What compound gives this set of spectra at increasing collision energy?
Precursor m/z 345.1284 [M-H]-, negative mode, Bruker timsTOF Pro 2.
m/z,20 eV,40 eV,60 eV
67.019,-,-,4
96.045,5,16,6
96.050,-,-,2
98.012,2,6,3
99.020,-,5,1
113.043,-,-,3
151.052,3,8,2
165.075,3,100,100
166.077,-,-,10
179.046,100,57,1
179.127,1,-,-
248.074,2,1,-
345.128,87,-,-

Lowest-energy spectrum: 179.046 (C8H7N2O3-) on top. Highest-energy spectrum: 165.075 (C10H13S-) on top.
Fragments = 179.046 C8H7N2O3-, 165.075 C10H13S-, 96.045 C5H6NO-
Formula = C18H22N2O3S
Name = 2-({4H,5H,6H,7H,8H,9H-cycloocta[b]thiophen-2-yl}formamido)-N-[(furan-2-yl)methyl]acetamide
Smiles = O=C(CNC(=O)c1cc2c(s1)CCCCCC2)NCc1ccco1
